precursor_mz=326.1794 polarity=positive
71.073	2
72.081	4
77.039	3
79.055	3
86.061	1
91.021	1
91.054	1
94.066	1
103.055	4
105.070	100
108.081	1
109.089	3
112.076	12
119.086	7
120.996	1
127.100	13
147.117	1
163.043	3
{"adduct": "[M+H]+", "candidate_formulas": "C17H25ClFN3 (+0.1 ppm), C10H27N7OS2 (+0.8 ppm), C12H22F3N5O2 (-1.3 ppm), C17H27NO3S (+2.9 ppm), C14H31NO3S2 (-7.4 ppm); 23 CHNOPSFCl formulas within 10 ppm", "formula": "C17H27NO3S", "diagnostic_ions": "77.039 = phenyl", "smiles": "CCCS(=O)(=O)C(C)C(=O)NCC(C)(C)c1ccccc1C", "name": "N-[2-methyl-2-(2-methylphenyl)propyl]-2-(propane-1-sulfonyl)propanamide", "instrument": "Bruker timsTOF Pro 2", "collision_energy": "40 eV", "ccs": "173.8"}
